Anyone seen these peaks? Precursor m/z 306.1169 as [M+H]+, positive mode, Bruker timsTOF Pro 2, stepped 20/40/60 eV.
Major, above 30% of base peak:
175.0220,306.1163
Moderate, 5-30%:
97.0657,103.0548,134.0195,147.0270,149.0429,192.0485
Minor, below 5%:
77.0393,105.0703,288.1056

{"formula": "C16H19NO3S", "smiles": "Cc1ccc2sc(C(=O)NC3(CCO)CCOC3)cc2c1"}
